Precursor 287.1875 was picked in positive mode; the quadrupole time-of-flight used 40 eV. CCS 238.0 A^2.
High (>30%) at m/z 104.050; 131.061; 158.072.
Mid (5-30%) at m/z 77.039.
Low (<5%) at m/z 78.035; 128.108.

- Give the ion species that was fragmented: [M+H]+
- What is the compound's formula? C16H22N4O
- Molecular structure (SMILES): OCC1CCCCN(Cc2ccc(-n3cncn3)cc2)C1
